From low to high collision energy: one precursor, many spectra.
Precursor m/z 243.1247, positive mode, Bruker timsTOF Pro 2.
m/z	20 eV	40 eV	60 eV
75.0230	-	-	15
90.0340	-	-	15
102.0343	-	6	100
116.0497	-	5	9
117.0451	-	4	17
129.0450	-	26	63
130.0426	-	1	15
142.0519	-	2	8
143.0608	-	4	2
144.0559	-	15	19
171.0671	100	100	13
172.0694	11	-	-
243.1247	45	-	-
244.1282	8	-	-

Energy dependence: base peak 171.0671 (C9H7N4+) at low CE -> 102.0343 (C7H4N+) at high CE.
Question: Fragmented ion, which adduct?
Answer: [M+H]+
Question: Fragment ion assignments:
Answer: 171.0671 C9H7N4+, 144.0559 C8H6N3+, 129.0450 C8H5N2+, 102.0343 C7H4N+, 75.0230 C6H3+
Question: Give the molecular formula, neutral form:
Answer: C13H14N4O
Question: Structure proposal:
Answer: CC(C)(O)Cn1ncnc1-c1cccc(C#N)c1
